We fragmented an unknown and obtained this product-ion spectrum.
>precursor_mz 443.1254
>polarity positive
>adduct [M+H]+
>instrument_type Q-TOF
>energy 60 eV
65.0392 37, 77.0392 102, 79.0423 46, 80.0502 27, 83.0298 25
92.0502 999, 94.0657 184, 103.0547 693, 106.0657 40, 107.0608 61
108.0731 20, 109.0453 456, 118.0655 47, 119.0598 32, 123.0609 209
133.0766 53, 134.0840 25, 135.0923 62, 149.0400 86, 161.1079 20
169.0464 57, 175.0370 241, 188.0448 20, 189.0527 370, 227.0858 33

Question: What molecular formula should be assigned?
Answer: C20H21F3N2O4S
Question: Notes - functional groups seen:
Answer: amide, benzene ring, pyridine, trifluoromethyl
Question: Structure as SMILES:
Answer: O=C(CCc1ccccc1OC(F)(F)F)N(Cc1cccnc1)C1CCS(=O)(=O)C1
